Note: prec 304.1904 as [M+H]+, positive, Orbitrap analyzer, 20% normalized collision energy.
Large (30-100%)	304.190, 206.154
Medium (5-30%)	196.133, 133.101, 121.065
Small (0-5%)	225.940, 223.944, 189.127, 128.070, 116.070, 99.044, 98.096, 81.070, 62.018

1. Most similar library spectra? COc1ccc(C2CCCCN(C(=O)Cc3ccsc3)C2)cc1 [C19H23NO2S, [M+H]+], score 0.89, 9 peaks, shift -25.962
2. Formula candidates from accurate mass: C16H27F2NS (-0.3 ppm), C18H25NO3 (-1.1 ppm), C13H25F4NO2 (+3.2 ppm); 9 CHNOPSFCl formulas within 5 ppm
3. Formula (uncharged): C18H25NO3
4. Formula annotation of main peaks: 206.154 C13H20NO+; 196.133 C11H18NO2+; 121.065 C8H9O+
5. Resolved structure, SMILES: COc1ccc(C2CCCCN(C(=O)C3CCOC3)C2)cc1
